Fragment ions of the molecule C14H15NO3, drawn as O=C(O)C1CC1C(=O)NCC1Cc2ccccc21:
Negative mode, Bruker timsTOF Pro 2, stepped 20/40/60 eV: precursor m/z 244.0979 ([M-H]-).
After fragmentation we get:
84.0447	68
105.0702	67
110.0243	23
115.0548	37
130.0659	49
132.0816	93
155.0864	49
173.0969	129
200.1084	999
226.0862	21
244.0974	249
Collision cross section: 170.1
